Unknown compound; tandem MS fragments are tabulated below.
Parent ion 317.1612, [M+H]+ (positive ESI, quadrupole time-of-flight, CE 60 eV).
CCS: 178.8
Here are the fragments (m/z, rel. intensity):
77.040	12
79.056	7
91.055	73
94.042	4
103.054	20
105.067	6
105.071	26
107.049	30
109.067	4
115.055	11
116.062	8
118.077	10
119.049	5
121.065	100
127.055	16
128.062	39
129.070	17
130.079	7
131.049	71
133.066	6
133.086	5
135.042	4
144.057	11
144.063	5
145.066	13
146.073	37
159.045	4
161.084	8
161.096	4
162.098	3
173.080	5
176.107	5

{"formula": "C16H20N4O3", "smiles": "COc1ccc(C2CCN(C(=O)NCc3nonc3C)C2)cc1"}
